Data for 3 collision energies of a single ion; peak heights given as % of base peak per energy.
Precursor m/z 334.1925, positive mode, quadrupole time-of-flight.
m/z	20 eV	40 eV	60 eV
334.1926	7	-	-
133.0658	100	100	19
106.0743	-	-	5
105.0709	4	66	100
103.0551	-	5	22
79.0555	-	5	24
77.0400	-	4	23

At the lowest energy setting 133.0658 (C9H9O+) is the base peak; at the highest, 105.0709 (C8H9+) is.
1. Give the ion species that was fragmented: [M+H]+
2. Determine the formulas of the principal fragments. 133.0658 C9H9O+, 105.0709 C8H9+, 103.0551 C8H7+, 79.0555 C6H7+, 77.0400 C6H5+
3. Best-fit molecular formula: C21H23N3O
4. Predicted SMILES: Cc1ccc(C)c(C(=O)N2CCN(Cc3ccc(C#N)cc3)CC2)c1
